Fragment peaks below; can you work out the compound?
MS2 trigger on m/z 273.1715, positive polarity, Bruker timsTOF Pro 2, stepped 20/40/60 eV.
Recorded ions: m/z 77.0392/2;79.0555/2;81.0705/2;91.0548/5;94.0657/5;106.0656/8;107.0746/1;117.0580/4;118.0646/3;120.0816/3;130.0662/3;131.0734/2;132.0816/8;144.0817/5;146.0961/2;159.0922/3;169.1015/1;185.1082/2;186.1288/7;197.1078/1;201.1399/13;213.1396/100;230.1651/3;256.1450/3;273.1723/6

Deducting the [M+H]+ adduct from the precursor gives 273.1715 - 1.0073 = 272.1642 Da.
Got 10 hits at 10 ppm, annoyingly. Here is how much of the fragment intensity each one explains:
C15H20N4O +1.9 ppm, 97%
C12H21FN4O2 -2.3 ppm, 85%
C13H25N2O2P -4.2 ppm, 18%
C8H17FN10 +7.5 ppm, 45%
Fragment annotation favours C15H20N4O, with a +1.9 ppm error and RDBE of 8.
Consistent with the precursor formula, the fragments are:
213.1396 C14H17N2+, loss of CH4N2O
201.1399 C13H17N2+, loss of C2H4N2O
186.1288 C13H16N+, loss of C2H5N3O
144.0817 C10H10N+, loss of C5H11N3O
132.0816 C9H10N+, loss of C6H11N3O
117.0580 C8H7N+, loss of C7H14N3O
106.0656 C7H8N+, loss of C8H13N3O
94.0657 C6H8N+, loss of C9H13N3O
91.0548 C7H7+, loss of C8H14N4O; benzyl/tropylium
Here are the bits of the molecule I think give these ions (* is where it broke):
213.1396 *Cc1ccc(NC2CCCC(C#N)C2)cc1
201.1399 *c1ccc(NC2CCCC(C#N)C2)cc1
186.1288 *Cc1ccc(NC2CCCC(*)C2)cc1
106.0656 *C1CCCC(C#N)C1
Pretty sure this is c1cc(NC2CCCC(C#N)C2)ccc1CNC(N)=O - formula checks out as C15H20N4O.
